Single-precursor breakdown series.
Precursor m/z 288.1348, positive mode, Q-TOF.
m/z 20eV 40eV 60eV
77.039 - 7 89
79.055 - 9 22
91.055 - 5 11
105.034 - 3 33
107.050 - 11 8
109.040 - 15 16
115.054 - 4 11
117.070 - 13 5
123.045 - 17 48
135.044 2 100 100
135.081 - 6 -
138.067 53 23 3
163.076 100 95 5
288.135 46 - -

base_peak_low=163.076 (C10H11O2+); base_peak_high=135.044 (C8H7O2+)
{"adduct": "[M+H]+", "fragments": "163.076 C10H11O2+; 138.067 C6H8N3O+; 135.044 C8H7O2+; 123.045 C7H7O2+; 117.070 C9H9+; 115.054 C9H7+; 109.040 C5H5N2O+; 107.050 C7H7O+", "formula": "C15H17N3O3", "smiles": "COc1ccnc(NCc2ccc3c(c2)OCCCO3)n1"}
